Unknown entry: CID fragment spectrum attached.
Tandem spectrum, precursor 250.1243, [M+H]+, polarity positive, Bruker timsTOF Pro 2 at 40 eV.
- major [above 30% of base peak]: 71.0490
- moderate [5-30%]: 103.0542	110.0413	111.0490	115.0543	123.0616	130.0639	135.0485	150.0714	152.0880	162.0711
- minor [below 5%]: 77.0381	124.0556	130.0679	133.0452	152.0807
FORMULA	C14H16FNO2
SMILES	O=C(Nc1ccc(C2CC2)c(F)c1)C1CCCO1
NAME	(2S)-N-(4-cyclopropyl-3-fluorophenyl)oxolane-2-carboxamide
